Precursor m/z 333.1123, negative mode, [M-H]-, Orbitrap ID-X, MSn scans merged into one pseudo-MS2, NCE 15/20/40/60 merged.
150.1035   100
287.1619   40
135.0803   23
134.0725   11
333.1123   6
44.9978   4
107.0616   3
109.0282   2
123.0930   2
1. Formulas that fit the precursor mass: C16H19ClN4O2 (-0.2 ppm), C8H23ClN6O4S (+1.7 ppm), C12H17F3N6S (+2.5 ppm); 38 CHNOPSFCl formulas within 5 ppm
2. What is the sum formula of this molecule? C16H19ClN4O2
3. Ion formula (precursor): C16H18ClN4O2-
4. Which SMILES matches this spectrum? O=C(O)Cn1cc(CCN2CCCC2c2cccc(Cl)c2)nn1
